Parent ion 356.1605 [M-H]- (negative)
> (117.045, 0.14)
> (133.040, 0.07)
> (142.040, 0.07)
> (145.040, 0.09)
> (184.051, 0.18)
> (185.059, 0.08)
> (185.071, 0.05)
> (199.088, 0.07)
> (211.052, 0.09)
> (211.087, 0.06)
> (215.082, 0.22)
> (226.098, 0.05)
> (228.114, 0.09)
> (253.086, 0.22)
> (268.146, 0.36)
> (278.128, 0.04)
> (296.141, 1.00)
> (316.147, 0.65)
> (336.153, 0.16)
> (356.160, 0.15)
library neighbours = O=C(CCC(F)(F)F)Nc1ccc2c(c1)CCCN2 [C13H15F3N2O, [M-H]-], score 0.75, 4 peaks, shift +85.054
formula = C17H22F3N3O2
fragments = 336.153 C17H20F2N3O2-, 316.147 C17H19FN3O2-, 296.141 C17H18N3O2-, 268.146 C16H18N3O-, 215.082 C12H11N2O2-
smiles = CC1CN(CC(=O)N(CC(F)(F)F)C(C)C)c2ccccc2NC1=O
instrument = Bruker timsTOF Pro 2
collision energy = 20/40/60 eV combined
ccs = 173.8
